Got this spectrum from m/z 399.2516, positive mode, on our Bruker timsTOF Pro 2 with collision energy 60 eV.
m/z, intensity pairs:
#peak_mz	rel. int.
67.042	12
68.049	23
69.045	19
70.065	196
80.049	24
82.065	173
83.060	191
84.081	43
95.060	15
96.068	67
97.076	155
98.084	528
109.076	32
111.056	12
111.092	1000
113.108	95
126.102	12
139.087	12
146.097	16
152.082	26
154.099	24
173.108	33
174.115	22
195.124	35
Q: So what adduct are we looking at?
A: [M+H]+
Q: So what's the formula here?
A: C21H30N6O2
Q: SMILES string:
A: C1CN(CC(=O)N2CCN(c3cccc(C)c3)CC2)CCN1Cc1nc(C)no1
